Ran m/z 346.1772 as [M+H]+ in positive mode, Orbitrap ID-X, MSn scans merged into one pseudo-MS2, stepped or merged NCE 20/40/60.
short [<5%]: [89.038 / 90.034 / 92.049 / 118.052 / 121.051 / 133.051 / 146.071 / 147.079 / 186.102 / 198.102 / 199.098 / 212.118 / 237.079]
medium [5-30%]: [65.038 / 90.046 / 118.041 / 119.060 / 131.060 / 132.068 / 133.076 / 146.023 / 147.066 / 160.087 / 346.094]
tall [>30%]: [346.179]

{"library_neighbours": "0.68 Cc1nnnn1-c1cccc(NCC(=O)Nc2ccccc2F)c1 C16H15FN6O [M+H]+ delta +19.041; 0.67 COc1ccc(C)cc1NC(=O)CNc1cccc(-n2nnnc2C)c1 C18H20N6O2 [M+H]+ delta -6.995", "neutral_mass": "345.1702", "formula": "C19H19N7", "fragments": "160.087 C9H10N3+, 147.066 C7H7N4+, 132.068 C8H8N2+", "smiles": "Cn1c(N2CC3CN(c4nccc(C#N)n4)CC3C2)nc2ccccc21"}
